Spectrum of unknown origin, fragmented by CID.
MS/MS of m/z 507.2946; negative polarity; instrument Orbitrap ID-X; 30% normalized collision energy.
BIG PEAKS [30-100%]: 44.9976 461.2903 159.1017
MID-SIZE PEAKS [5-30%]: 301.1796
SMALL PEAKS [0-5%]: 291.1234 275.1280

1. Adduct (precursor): [M+HCOO]-
2. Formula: C27H42O6
3. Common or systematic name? Podecdysone B
4. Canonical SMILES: CC(C)(O)CCC(O)C(C)(O)C1CC=C2C3=C(CCC21C)C1(C)CC(O)C(O)CC1C(=O)C3
